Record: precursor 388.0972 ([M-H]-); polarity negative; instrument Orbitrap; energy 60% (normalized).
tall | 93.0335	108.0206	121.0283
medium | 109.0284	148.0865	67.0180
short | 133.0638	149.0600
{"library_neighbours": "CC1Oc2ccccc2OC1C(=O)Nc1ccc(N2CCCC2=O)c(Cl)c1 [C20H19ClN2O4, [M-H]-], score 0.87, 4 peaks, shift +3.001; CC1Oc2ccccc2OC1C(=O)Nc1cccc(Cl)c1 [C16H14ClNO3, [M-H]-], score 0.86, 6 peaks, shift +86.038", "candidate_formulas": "C18H19N3O5S (-0.2 ppm), C15H17F2N3O7 (+2.6 ppm), C13H19F4N3O4S (+3.2 ppm), C9H18F3N9OS2 (+4.4 ppm); 77 CHNOPSFCl formulas within 5 ppm", "formula": "C18H19N3O5S", "smiles": "CC1Oc2ccccc2OC1C(=O)Nc1ccc2c(c1)N(C)S(=O)(=O)N2C"}
